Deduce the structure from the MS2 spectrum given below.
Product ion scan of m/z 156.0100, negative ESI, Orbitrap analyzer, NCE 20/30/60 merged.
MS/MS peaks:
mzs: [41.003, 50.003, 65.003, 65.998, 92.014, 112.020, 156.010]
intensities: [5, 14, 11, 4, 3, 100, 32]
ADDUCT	[M-H]-
NEUTRAL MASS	157.0175
PRECURSOR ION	C6H3FNO3-
FRAGMENTS	112.020 C5H3FNO-
NEUTRAL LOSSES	CO2 (carbon dioxide) to 112.020
FORMULA	C6H4FNO3
RDBE	5
GROUPS	carboxylic acid; pyridine; aryl fluoride
NAME	5-fluoro-4-hydroxypyridine-3-carboxylic acid
SMILES	c1(=O)c(F)c[nH]cc1C(=O)O
